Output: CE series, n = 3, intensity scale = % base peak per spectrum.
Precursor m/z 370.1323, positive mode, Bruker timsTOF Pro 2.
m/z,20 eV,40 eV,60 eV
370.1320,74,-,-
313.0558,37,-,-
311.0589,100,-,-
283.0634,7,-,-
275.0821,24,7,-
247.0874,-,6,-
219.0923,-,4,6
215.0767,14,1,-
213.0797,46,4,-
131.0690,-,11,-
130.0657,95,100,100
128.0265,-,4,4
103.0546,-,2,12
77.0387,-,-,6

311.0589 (C15H11N4O2S+) dominates at low energy and 130.0657 (C9H8N+) at high energy.
1. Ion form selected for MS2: [M+NH4]+
2. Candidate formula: C18H16N4O2S
3. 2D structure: COc1cccc2c1N(C(=O)c1cnc(-c3ncccn3)s1)CCC2
